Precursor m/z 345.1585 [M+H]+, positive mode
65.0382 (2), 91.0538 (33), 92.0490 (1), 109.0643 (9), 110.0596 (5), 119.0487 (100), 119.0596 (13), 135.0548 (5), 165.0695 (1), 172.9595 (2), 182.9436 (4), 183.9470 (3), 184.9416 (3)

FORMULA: C22H20N2O2
FRAGMENTS: 135.0548 C7H7N2O+, 119.0596 C7H7N2+, 119.0487 C8H7O+, 91.0538 C7H7+
DIAGNOSTIC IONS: 91.0538 = benzyl/tropylium
SMILES: Cc1ccc(NC(=O)c2cccc(NC(=O)Cc3ccccc3)c2)cc1
INSTRUMENT: Orbitrap ID-X
COLLISION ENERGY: NCE 60%
